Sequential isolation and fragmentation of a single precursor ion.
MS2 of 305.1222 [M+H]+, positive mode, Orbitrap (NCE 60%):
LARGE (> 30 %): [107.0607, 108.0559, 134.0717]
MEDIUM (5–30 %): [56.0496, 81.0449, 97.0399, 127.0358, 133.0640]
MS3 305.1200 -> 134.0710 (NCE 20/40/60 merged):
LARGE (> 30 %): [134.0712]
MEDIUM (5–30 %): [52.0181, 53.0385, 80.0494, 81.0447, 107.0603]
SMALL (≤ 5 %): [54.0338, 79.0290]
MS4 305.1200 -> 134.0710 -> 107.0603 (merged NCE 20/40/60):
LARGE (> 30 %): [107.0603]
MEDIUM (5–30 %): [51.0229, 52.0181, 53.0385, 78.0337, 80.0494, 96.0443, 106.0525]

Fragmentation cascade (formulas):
C15H15F2N4O+ -(C8H7F2NO)-> C7H8N3+ -(CHN)-> C6H7N2+
{"formula": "C15H14F2N4O", "smiles": "O=C(Cc1ccc(F)cc1F)NC1CN(c2cnccn2)C1"}
